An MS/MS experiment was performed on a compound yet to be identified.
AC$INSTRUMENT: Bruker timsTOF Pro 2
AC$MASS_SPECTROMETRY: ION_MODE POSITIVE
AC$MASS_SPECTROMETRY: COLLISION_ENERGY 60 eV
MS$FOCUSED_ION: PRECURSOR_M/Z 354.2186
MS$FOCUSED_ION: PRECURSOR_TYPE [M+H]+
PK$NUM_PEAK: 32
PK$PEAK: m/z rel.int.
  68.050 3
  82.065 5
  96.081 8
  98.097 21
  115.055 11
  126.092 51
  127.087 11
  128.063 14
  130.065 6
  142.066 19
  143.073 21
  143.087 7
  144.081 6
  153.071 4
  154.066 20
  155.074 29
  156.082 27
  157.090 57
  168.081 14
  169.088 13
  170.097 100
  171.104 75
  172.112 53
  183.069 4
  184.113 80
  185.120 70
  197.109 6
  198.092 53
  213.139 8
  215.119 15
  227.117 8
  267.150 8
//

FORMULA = C21H27N3O2
SMILES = CCc1nc2ccccc2c(C(=O)N2CCC(N3CCOCC3)C2)c1C
NAME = 2-ethyl-3-methyl-4-[3-(morpholin-4-yl)pyrrolidine-1-carbonyl]quinoline
